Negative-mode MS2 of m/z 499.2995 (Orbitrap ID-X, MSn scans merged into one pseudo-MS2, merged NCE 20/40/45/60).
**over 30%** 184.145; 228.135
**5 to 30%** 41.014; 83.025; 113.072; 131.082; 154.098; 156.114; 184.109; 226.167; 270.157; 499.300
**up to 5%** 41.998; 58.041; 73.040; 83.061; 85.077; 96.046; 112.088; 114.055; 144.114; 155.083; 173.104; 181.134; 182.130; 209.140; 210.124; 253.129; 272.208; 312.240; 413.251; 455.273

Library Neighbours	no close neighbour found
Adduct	[M-H]-
Neutral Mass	500.3071
Candidate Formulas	C24H51Cl2N2O2P (+0.5 ppm), C21H40N8O6 (-0.6 ppm), C23H43F3N2O6 (-1.1 ppm), C19H40ClF3N10 (-2.1 ppm), C20H45ClN6O6 (-4.3 ppm); 62 CHNOPSFCl formulas within 5 ppm
Formula	C21H40N8O6
Fragments	270.157 C11H20N5O3-; 228.135 C10H18N3O3-; 184.145 C9H18N3O-; 184.109 C8H14N3O2-; 131.082 C5H11N2O2-
Smiles	CC(O)C(N)C(=O)NC(CCCCN)C(=O)N1CCCC1C(=O)NC(CCCN=C(N)N)C(=O)O
Name	Tuftsin
